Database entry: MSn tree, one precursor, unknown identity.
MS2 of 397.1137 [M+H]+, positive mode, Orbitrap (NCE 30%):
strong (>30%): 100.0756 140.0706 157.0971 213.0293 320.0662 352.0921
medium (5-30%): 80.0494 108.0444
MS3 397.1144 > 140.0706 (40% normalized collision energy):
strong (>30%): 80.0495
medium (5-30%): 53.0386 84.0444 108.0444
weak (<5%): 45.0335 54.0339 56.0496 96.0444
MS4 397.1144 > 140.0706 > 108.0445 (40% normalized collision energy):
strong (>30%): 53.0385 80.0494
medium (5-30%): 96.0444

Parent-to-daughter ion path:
C17H19F2N4O3S+ -(C10H9F2N3OS)-> C7H10NO2+ -(CH4O)-> C6H6NO+
{"formula": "C17H18F2N4O3S", "smiles": "COC1CC(C(N)=O)N(CC(=O)Nc2nc(-c3ccc(F)c(F)c3)cs2)C1"}
